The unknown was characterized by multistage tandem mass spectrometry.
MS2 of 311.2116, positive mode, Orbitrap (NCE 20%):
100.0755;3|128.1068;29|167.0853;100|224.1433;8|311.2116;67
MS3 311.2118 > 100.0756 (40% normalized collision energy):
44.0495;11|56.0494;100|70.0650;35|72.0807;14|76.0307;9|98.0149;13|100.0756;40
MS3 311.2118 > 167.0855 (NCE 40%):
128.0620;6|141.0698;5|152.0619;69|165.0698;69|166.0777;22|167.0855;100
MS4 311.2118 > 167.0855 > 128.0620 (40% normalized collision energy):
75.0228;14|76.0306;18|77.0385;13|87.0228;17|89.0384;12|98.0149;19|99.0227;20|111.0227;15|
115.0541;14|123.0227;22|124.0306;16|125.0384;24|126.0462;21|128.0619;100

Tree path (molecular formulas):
C20H27N2O+ -(C15H17N)-> C5H10NO+
C20H27N2O+ -(C7H16N2O)-> C13H11+ -(C3H3)-> C10H8+
Precursor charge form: [M+H]+
Give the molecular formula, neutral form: C20H26N2O
Enter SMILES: c1ccc(-c2ccc(CNCCCN3CCOCC3)cc2)cc1
